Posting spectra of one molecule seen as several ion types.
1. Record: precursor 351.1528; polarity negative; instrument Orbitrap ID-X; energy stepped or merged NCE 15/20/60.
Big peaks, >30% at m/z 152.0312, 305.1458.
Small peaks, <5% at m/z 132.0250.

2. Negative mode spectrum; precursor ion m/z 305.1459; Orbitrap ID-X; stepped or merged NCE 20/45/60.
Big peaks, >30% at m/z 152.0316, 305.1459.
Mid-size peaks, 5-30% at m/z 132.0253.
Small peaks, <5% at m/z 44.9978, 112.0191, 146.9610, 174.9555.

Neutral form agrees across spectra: 306.1546 from 351.1528 as [M+HCOO]-; 306.1532 from 305.1459 as [M-H]-.
formula: C17H20F2N2O
fragments: from the [M+HCOO]- precursor, 305.1458 C17H19F2N2O-; 152.0312 C8H4F2N-; 132.0250 C8H3FN-
smiles: c12cc(C(=O)NC3CCC(C)(C)CC3)[nH]c1cc(F)cc2F
